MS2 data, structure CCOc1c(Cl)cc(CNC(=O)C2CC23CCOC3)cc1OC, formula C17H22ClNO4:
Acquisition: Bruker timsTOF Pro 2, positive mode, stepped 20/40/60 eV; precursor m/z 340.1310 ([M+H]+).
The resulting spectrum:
<pre>
peak 121.029 I=4 C7H5O2+
peak 128.003 I=12 C6H5ClO+
peak 155.997 I=13 C7H5ClO2+
peak 171.021 I=100 C8H8ClO2+
peak 199.053 I=40 C10H12ClO2+
peak 340.132 I=6 C17H23ClNO4+
</pre>
CCS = 187.0
